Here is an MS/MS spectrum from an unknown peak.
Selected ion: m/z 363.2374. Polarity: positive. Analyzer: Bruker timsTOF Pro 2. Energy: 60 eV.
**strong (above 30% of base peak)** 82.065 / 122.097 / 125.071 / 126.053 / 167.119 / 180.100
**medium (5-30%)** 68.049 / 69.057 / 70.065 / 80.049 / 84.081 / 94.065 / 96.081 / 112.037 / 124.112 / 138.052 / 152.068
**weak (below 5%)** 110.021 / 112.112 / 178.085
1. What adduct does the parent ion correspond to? [M+H]+
2. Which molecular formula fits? C17H29F3N4O
3. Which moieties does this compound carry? tertiary amine, urea, piperidine, pyrrolidine, trifluoromethyl
4. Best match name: 3-[(1-cyclopropylpyrrolidin-3-yl)methyl]-1-{[1-(2,2,2-trifluoroethyl)piperidin-4-yl]methyl}urea
5. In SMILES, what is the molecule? N(CC1CCN(CC(F)(F)F)CC1)C(=O)NCC1CCN(C2CC2)C1
